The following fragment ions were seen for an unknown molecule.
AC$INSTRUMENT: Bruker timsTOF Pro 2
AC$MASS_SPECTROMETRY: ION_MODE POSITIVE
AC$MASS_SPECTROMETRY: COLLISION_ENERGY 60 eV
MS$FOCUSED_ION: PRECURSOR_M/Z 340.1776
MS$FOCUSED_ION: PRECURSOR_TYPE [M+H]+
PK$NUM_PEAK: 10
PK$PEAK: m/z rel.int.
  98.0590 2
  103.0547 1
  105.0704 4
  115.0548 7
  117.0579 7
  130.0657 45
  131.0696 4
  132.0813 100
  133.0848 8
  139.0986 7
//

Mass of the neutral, [M+H]+ basis: 340.1776 - 1.0073 = 339.1703 Da
Tolerance 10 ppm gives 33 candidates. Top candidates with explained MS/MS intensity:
C15H22FN5O3 -1.0 ppm, 96%
C18H21N5O2 +2.4 ppm, 96%
C15H25N5O2S -7.6 ppm, 96%
Equal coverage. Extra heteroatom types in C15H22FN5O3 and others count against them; C18H21N5O2 stands (+2.4 ppm, RDBE 11).
Fragment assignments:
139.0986 C6H11N4+, loss of C12H11NO2
132.0813 C9H10N+, loss of C9H12N4O2
130.0657 C9H8N+, loss of C9H14N4O2
117.0579 C8H7N+, loss of C10H15N4O2
115.0548 C9H7+, loss of C9H15N5O2
On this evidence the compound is 2-acetyl-N-(4-cyclopropyl-5-methyl-4H-1,2,4-triazol-3-yl)-1,2,3,4-tetrahydroisoquinoline-3-carboxamide (C18H21N5O2), SMILES CC(=O)N1Cc2ccccc2CC1C(=O)Nc1nnc(C)n1C1CC1.
